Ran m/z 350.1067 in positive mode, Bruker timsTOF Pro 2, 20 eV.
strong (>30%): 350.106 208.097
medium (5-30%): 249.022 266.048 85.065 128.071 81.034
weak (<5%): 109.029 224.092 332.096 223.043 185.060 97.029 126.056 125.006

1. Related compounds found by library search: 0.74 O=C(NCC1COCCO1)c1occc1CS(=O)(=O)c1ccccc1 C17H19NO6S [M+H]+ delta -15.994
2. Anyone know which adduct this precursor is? [M+H]+
3. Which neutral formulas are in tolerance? C12H22F3NO3S2 (+0.3 ppm), C11H18F3NO8 (+2.8 ppm), C17H19NO5S (+2.9 ppm), C11H21F2NO7S (-3.6 ppm), C15H16FN5O2S (-4.2 ppm); 83 CHNOPSFCl formulas within 10 ppm
4. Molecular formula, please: C17H19NO5S
5. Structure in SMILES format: O=C(NCC1CCCO1)c1occc1CS(=O)(=O)c1ccccc1
